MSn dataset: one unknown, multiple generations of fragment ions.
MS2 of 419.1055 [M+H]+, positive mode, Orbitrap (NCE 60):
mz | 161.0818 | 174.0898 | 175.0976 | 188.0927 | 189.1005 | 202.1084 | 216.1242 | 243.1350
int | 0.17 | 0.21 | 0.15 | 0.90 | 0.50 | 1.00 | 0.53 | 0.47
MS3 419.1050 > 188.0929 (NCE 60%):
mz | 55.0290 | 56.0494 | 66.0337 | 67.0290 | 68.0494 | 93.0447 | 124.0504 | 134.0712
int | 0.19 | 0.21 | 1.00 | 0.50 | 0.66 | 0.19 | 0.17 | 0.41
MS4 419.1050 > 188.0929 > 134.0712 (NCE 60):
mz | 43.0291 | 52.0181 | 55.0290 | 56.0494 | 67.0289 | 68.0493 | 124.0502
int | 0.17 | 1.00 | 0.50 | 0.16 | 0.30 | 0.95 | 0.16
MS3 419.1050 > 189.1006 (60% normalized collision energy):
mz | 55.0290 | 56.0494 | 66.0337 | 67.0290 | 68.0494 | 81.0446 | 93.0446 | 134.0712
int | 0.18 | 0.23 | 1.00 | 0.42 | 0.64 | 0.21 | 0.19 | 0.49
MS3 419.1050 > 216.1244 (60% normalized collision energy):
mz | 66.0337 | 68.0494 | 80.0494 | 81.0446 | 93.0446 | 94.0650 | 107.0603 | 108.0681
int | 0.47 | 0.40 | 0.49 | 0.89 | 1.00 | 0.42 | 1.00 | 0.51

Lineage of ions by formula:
C18H20ClN6O2S+ -(C9H10ClNO2S)-> C9H10N5+ -(C2H2N2)-> C7H8N3+
C18H20ClN6O2S+ -(C9H9ClNO2S)-> C9H11N5+
C18H20ClN6O2S+ -(C7H6ClNO2S)-> C11H14N5+
- Molecular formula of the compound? C18H19ClN6O2S
- What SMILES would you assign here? C1CN(c2cnn3c(C4CC4)nnc3c2)CCN1S(=O)(=O)c1cccc(Cl)c1
- Compound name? 1-(3-CHLOROBENZENESULFONYL)-4-{3-CYCLOPROPYL-[1,2,4]TRIAZOLO[4,3-B]PYRIDAZIN-7-YL}PIPERAZINE
